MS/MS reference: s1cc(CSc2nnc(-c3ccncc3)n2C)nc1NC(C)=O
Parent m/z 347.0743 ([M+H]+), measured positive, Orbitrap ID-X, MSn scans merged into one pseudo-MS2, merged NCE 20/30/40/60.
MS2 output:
43.0179|0.52 C2H3O+;
44.9793|0.77 CHS+;
70.9949|0.66;
86.0058|0.15 C3H4NS+;
105.0446|0.14;
113.0167|1.00 C4H5N2S+;
155.0272|0.53 C6H7N2OS+;
193.0541|0.45 C8H9N4S+
